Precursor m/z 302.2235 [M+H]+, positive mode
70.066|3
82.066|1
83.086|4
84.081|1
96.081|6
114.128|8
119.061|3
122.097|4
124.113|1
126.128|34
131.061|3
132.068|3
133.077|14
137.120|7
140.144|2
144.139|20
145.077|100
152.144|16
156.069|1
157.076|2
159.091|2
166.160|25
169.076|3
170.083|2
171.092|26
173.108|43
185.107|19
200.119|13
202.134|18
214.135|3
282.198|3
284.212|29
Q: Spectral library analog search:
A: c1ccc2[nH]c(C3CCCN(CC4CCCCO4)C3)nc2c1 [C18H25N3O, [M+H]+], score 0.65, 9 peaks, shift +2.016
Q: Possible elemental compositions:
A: C18H27N3O (+2.7 ppm), C16H32NO2P (-2.8 ppm), C13H27F4N3 (+7.0 ppm), C11H24FN9 (+7.8 ppm); 8 CHNOPSFCl formulas within 10 ppm
Q: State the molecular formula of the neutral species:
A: C18H27N3O
Q: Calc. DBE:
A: 7
Q: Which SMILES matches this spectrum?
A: CCC(O)(CC)CN1CCCC(c2nc3ccccc3[nH]2)C1
Q: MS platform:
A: Bruker timsTOF Pro 2
Q: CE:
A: 40 eV
Q: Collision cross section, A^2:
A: 172.4
